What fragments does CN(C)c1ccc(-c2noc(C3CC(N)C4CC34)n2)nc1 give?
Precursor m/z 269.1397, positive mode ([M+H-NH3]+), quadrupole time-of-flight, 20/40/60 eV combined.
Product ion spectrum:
# LARGE
77.0389 [C6H5+] 79.0547 [C6H7+] 107.0499 163.0984 [C8H11N4+] 269.1400 [C15H17N4O+]
# MEDIUM
121.0768 [C7H9N2+] 148.0873 [C8H10N3+]
# SMALL
94.0658 [C6H8N+] 106.0531 [C6H6N2+] 226.1333 251.1291 [C15H15N4+] 252.1128 [C15H14N3O+]
